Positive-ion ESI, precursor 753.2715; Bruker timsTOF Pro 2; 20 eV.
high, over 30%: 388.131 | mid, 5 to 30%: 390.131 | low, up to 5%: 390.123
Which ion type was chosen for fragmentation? [2M+Na]+
Chemical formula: C17H23N3O4S
